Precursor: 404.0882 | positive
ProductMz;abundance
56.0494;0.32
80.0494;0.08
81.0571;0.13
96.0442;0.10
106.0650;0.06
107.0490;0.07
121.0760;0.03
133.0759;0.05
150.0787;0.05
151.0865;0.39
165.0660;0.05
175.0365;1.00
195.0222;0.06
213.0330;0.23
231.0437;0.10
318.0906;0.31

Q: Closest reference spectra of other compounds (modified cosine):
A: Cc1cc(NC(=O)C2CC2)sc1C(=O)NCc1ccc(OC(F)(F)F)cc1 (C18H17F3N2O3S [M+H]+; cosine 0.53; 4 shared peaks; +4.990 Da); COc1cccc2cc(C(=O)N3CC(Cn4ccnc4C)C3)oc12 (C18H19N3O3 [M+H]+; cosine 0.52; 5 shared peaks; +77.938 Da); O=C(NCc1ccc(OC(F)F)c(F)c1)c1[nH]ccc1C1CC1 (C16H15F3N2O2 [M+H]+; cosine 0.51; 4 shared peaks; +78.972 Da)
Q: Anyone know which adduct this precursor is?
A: [M+H]+
Q: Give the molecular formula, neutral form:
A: C16H16F3N3O4S
Q: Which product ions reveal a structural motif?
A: 107.0490 = hydroxybenzyl
Q: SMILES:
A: O=C1NCCCn2cc(S(=O)(=O)NCc3ccc(OC(F)(F)F)cc3)cc21
Q: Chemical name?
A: 1-OXO-N-{[4-(TRIFLUOROMETHOXY)PHENYL]METHYL}-1H,2H,3H,4H,5H-PYRROLO[1,2-A][1,4]DIAZEPINE-8-SULFONAMIDE
Q: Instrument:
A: Orbitrap ID-X
Q: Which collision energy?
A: NCE 45%
